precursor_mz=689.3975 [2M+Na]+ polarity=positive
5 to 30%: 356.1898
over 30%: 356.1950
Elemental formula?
C18H27N3O3
The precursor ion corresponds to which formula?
C36H54N6NaO6+
Instrument:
Bruker timsTOF Pro 2
CE:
40 eV
CCS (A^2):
275.6
